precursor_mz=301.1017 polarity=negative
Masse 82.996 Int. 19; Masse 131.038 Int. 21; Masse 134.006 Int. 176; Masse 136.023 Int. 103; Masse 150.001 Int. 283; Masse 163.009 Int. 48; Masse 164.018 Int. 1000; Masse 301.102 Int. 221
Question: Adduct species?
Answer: [M-H]-
Question: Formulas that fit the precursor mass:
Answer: C16H18N2O2S (+0.3 ppm), C13H19FN2O3S (-3.5 ppm), C21H15FO (-5.7 ppm), C13H17ClF2N4 (-6.6 ppm); 50 CHNOPSFCl formulas within 10 ppm
Question: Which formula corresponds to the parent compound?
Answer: C16H18N2O2S
Question: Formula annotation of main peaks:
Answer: 164.018 C8H6NOS-; 163.009 C8H5NOS-; 150.001 C7H4NOS-; 136.023 C7H6NS-; 134.006 C7H4NS-
Question: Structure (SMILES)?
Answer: O=C(Cn1ccc(=O)c2sccc21)NC(C1CC1)C1CC1
Question: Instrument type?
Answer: Bruker timsTOF Pro 2
Question: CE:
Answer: stepped 20/40/60 eV
Question: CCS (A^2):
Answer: 171.3
